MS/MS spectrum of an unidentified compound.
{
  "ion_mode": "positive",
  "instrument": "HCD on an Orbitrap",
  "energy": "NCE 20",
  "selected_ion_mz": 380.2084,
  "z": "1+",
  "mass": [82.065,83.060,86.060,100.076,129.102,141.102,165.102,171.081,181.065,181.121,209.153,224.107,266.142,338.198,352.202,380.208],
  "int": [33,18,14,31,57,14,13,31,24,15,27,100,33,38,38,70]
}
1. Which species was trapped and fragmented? [M+H]+
2. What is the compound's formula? C21H25N5O2
3. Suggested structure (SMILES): c12ccccc1cccc2OCCn1cc(CN2CCN(C(C)=O)CC2)nn1
4. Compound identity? 1-[4-({1-[2-(naphthalen-1-yloxy)ethyl]-1H-1,2,3-triazol-4-yl}methyl)piperazin-1-yl]ethan-1-one
